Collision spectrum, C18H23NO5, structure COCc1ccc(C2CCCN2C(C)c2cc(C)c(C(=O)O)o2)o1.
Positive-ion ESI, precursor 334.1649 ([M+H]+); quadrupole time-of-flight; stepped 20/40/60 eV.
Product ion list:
77.0394:184 79.0550:85 105.0705:22 107.0497:245 109.0653:67 121.0653:219 150.0918:40 153.0551:999 165.0917:27 182.1180:98
Collision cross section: 180.8
